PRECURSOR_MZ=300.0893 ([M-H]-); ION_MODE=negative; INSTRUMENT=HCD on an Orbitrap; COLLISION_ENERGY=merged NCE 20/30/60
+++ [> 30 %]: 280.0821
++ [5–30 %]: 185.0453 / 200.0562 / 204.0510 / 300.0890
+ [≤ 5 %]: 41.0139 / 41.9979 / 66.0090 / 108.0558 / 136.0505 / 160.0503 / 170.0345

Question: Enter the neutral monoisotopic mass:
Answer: 301.0975
Question: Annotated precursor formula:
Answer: C14H11FN5O2-
Question: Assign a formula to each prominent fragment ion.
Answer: 280.0821 C14H10N5O2-; 204.0510 C8H6N5O2-; 41.9979 CNO-
Question: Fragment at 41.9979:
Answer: CNO-
Question: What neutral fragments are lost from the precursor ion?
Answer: FH (hydrogen fluoride) to 280.0821
Question: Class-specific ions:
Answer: 41.9979 = cyanate
Question: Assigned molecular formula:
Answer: C14H12FN5O2
Question: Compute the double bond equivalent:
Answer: 11
Question: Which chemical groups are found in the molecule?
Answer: amide; benzene ring; pyrimidine; aryl fluoride
Question: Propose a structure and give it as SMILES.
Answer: Cc1nc2nc(NC(=O)c3ccccc3F)[nH]n2c(=O)c1C
